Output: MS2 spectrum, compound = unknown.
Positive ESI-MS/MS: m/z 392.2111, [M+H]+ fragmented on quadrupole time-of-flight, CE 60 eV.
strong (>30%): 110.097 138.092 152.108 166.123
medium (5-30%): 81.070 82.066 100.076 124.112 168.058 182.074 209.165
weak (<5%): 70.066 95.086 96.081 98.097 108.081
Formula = C21H30ClN3O2
Smiles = Cc1cc(C)c(NC(=O)C(C)N2CCC(N3CCCCC3=O)CC2)c(Cl)c1
